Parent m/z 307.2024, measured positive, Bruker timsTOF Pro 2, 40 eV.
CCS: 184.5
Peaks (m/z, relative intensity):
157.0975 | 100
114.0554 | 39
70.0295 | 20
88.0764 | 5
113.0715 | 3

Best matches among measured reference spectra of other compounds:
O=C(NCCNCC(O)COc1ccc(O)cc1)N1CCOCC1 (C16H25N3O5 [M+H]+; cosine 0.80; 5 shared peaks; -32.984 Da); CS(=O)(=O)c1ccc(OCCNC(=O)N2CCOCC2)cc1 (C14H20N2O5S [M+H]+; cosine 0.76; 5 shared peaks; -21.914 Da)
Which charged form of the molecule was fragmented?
[M+H]+
So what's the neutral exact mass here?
306.1943
Formulas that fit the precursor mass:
C17H26N2O3 (+2.6 ppm), C12H27ClN6O (+5.3 ppm), C15H23FN6 (-5.6 ppm), C11H27N6O2P (+5.9 ppm), C14H30N2O3S (-8.5 ppm); 14 CHNOPSFCl formulas within 10 ppm
Q: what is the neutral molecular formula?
C17H26N2O3
What's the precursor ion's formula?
C17H27N2O3+
Which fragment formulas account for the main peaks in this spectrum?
157.0975 C7H13N2O2+; 114.0554 C5H8NO2+; 88.0764 C4H10NO+; 70.0295 C3H4NO+
Precursor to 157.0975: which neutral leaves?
C10H14O
Identify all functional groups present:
urea, benzene ring, morpholine
Structure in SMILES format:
CC(C)(C)c1cccc(OCCNC(=O)N2CCOCC2)c1
